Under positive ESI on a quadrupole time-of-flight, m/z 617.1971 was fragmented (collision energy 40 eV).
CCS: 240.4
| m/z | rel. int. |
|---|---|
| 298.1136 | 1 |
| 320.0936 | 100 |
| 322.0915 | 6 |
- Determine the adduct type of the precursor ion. [2M+Na]+
- Molecular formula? C14H19NO4S
- RDBE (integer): 6
